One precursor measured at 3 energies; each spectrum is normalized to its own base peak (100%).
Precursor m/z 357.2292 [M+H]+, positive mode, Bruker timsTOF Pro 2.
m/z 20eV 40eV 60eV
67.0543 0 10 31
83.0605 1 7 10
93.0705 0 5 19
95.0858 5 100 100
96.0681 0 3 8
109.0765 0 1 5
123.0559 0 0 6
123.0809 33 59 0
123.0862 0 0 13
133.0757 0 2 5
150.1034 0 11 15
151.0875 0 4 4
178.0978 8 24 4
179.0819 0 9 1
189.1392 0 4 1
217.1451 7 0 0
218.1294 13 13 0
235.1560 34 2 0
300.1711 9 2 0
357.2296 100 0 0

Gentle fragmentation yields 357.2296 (C20H29N4O2+) as the main ion, while stronger fragmentation makes 95.0858 (C7H11+) the main ion.
formula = C20H28N4O2
smiles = C1(=C(C)C(=O)NC2CCC(=O)N(C3CC3)C2c2nccn2C)CCCC1
